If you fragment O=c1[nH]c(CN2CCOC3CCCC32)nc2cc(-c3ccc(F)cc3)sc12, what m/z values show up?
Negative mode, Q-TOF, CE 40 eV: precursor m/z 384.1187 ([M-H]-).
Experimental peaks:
216.0161 : 2 = C11H5FN2S-
258.0267 : 69 = C13H7FN2OS-
284.0302 : 8 = C14H7FN3OS-
286.0452 : 8 = C14H9FN3OS-
300.0597 : 3
328.0928 : 3 = C17H15FN3OS-
354.1079 : 4 = C19H17FN3OS-
384.1190 : 100 = C20H19FN3O2S-
Ion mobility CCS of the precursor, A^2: 197.1
